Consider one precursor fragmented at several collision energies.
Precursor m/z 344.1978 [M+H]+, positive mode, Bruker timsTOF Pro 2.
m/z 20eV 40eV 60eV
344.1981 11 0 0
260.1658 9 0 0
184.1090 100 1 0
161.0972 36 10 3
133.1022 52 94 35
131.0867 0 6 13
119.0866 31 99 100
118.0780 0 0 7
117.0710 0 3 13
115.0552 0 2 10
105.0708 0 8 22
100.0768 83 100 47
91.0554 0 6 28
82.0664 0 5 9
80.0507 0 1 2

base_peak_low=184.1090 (C8H14N3O2+); base_peak_high=119.0866 (C9H11+)
Formula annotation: C19H25N3O3
Structure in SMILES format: C(Cc1cc(C)cc(C)c1)C(=O)N1CCOC(C)C1c1nc(C)no1
